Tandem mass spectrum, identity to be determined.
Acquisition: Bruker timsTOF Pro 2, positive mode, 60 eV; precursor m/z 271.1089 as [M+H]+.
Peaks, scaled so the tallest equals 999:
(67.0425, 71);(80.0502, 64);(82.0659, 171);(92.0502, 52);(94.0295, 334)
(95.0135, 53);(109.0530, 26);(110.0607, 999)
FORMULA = C15H14N2O3
SMILES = Cc1ccc(OCc2nc(-c3ccco3)oc2C)cn1
